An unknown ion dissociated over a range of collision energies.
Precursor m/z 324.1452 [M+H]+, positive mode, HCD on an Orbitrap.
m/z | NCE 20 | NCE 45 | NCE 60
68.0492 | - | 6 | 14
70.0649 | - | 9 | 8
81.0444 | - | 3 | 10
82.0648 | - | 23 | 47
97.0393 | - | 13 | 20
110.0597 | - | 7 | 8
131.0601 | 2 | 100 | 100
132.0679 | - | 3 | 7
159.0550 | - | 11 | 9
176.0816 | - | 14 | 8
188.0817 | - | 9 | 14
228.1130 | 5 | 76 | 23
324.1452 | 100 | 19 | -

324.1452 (C17H18N5O2+) is most intense at low collision energy but is overtaken by 131.0601 (C8H7N2+) at high collision energy.
Formula	C17H17N5O2
Smiles	O=C(Cn1cnc2ccccc21)N1CCC(Oc2cnccn2)C1
